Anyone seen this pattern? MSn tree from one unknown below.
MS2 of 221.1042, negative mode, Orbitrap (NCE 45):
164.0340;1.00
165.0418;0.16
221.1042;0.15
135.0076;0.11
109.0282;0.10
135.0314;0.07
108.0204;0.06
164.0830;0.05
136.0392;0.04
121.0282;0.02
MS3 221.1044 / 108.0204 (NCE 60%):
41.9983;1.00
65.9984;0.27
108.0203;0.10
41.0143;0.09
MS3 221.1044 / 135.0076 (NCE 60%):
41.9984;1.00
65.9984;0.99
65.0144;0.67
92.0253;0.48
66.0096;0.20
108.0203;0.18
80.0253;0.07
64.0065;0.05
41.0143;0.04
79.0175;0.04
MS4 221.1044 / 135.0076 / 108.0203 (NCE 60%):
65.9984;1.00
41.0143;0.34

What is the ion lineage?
C10H13N4O2-, minus C5H12N gives C5HN3O2-
The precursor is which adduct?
[M-H]-
Best-fit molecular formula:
C10H14N4O2
Connectivity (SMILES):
CC(C)Cn1c(=O)n(C)c(=O)c2[nH]cnc21
Best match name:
3-Isobutyl-1-methylxanthine
